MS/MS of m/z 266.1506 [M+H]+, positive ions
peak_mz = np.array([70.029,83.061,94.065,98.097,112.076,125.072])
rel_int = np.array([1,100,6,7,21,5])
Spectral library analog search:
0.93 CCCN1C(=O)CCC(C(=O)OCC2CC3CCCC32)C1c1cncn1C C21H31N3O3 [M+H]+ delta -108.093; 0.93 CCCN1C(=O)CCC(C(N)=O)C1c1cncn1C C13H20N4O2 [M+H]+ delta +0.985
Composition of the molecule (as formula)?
C13H19N3O3
Fragment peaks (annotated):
112.076 C6H10NO+; 98.097 C6H12N+; 83.061 C4H7N2+
Translate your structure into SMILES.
CCCN1C(=O)CCC(C(=O)O)C1c1cncn1C
Instrument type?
Bruker timsTOF Pro 2
CE:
40 eV
CCS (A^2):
162.2
